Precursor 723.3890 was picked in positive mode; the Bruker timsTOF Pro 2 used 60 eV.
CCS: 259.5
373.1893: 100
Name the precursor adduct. [2M+Na]+. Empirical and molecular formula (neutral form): C22H26N2O2. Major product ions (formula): 373.1893 C22H26N2NaO2+.
